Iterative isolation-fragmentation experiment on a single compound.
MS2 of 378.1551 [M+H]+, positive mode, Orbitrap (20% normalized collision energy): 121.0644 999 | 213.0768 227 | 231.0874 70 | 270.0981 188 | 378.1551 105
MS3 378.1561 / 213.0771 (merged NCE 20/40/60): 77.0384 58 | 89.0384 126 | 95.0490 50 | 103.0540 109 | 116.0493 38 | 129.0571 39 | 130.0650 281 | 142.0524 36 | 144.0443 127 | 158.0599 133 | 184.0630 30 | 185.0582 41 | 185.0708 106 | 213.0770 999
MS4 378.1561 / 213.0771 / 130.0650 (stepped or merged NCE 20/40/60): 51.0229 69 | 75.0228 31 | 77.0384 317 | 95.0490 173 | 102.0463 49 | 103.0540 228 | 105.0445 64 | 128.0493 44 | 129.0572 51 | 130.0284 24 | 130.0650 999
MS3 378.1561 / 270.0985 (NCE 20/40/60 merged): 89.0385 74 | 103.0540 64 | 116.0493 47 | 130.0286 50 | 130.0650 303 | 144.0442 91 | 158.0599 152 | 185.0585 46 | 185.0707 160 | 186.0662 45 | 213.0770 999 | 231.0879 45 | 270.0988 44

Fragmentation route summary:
C20H20N5O3+, minus C7H8O gives C13H12N5O2+
- Which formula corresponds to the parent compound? C20H19N5O3
- Please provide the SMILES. COc1ccc(Cn2c(=O)n(C)c(=O)c3c(Nc4ccccc4)[nH]nc32)cc1
